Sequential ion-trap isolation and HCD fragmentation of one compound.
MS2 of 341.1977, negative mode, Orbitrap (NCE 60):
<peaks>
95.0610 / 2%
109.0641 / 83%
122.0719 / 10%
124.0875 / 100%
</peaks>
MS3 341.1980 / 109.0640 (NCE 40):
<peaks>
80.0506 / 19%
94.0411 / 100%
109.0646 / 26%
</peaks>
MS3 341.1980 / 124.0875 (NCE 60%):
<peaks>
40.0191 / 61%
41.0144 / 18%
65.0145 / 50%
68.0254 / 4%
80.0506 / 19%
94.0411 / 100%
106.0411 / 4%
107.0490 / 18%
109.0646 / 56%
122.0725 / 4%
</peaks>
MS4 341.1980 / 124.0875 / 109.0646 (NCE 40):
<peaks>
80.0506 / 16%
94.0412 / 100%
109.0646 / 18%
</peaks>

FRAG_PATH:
C19H25N4O2-, minus C14H18NO2 gives C5H7N3-
C19H25N4O2-, minus C13H15NO2 gives C6H10N3-, minus CH3 gives C5H7N3-
ADDUCT	[M-H]-
FORMULA	C19H26N4O2
SMILES	CCc1cc(NC(=O)N2CCCC2Cc2cccc(OC)c2)n(C)n1
